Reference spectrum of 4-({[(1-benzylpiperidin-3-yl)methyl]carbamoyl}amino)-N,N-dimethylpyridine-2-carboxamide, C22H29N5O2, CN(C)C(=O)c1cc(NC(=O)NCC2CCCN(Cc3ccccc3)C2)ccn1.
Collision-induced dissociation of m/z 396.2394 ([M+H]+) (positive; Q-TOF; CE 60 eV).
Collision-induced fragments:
192.0772 88 C9H10N3O2+
175.0869 46 C10H11N2O+
166.0975 113 C8H12N3O+
147.0192 167 C7H3N2O2+
121.0402 122 C6H5N2O+
119.0243 751 C6H3N2O+
93.0449 530 C5H5N2+
91.0544 999 C7H7+
Collision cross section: 187.8
